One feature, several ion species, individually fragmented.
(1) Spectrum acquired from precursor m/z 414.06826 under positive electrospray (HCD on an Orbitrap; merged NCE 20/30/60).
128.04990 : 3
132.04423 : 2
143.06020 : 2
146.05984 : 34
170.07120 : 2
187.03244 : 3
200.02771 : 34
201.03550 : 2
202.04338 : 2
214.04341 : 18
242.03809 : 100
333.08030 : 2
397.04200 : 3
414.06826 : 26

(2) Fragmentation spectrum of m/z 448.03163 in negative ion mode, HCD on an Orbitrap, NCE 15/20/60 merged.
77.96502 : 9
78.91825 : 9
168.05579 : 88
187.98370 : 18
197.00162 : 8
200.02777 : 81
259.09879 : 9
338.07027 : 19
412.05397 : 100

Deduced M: 413.0610 from 414.06826 as [M+H]+, 413.0622 from 448.03163 as [M+Cl]-.
Formula: C18H15N5O3S2
Fragments: from the [M+H]+ precursor, 242.03809 C12H8N3OS+, 214.04341 C11H8N3S+, 200.02771 C10H6N3S+
Smiles: NS(=O)(=O)c1ccc(NC(=O)CSc2nnc3ccc4ccccc4n23)cc1
